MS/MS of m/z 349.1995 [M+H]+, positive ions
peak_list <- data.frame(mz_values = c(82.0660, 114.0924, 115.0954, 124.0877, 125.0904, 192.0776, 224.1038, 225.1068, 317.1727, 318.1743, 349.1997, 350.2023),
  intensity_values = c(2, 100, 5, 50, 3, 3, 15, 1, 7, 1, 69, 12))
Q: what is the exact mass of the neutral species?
348.1910
Write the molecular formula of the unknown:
C16H24N6O3
Assigned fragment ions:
317.1727 C15H21N6O2+, 224.1038 C10H14N3O3+, 124.0877 C6H10N3+, 114.0924 C6H12NO+
Structure, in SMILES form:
CCn1nc(C)c(CNC(=O)c2coc(CN3CCC(OC)C3)n2)n1
Instrument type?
Bruker timsTOF Pro 2
Collision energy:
20 eV
CCS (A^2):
193.0
